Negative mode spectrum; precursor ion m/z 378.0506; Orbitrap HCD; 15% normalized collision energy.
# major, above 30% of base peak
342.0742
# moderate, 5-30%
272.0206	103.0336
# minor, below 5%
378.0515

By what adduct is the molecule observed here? [M+Cl]-. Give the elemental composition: C14H15F2N3O3S. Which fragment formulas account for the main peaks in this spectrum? 342.0742 C14H14F2N3O3S-; 272.0206 C11H8F2NO3S-; 103.0336 C3H7N2S-. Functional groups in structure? amide, lactam, thioether, benzene ring. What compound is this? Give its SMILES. CN=C1SC(CC(=O)Nc2ccc(OC(F)F)cc2)C(=O)N1C.
